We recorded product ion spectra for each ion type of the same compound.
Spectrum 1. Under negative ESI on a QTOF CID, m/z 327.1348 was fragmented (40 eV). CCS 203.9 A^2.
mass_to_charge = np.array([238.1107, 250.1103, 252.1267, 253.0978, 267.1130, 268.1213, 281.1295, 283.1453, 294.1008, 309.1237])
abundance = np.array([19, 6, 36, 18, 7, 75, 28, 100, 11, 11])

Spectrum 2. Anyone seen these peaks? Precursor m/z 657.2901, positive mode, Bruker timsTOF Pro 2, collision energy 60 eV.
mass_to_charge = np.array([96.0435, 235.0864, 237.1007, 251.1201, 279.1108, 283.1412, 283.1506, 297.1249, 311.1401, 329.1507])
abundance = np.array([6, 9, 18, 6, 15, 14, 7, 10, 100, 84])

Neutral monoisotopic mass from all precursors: 328.1421 from 327.1348 as [M-H]-, 328.1414 from 657.2901 as [2M+H]+.
- Molecular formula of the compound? C18H20N2O4
- What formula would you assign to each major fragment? from the [2M+H]+ precursor, 329.1507 C18H21N2O4+; 311.1401 C18H19N2O3+; 297.1249 C17H17N2O3+; 279.1108 C17H15N2O2+; 237.1007 C15H13N2O+
- What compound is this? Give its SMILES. COCc1cccc(C=Cc2nc(C)c(CCC(=O)O)c(=O)[nH]2)c1
